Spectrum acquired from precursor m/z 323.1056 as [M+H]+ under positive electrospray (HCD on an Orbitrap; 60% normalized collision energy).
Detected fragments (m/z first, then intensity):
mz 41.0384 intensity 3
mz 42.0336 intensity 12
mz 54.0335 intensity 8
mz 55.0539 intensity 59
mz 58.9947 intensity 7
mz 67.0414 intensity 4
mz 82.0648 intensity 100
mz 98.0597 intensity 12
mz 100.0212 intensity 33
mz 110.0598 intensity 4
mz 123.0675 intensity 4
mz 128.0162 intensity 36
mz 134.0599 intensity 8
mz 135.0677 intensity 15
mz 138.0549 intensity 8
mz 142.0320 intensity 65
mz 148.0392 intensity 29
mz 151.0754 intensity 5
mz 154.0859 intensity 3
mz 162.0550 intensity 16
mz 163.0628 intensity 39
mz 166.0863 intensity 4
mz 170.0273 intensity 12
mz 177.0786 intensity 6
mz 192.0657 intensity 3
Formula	C15H18N2O4S
Smiles	o1c(SCC(=O)Nc2ccc(OC)c(OC)c2)nc(C)c1C
